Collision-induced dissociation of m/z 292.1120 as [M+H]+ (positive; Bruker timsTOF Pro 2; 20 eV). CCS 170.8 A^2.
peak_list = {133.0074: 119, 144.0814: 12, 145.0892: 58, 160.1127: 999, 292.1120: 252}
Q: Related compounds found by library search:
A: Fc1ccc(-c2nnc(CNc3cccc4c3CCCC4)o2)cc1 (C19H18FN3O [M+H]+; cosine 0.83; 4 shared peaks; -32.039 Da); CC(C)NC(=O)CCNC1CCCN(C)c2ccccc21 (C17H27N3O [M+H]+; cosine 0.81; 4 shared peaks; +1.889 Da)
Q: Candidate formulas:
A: C14H17N3O2S (+2.0 ppm), C11H15F2N3O4 (+5.7 ppm), C9H17F4N3OS (+6.4 ppm), C15H18NO3P (+7.9 ppm); 35 CHNOPSFCl formulas within 10 ppm
Q: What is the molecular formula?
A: C14H17N3O2S
Q: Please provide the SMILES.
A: Cc1cc(C)c2c(c1)N(S(=O)(=O)c1cn[nH]c1)CCC2
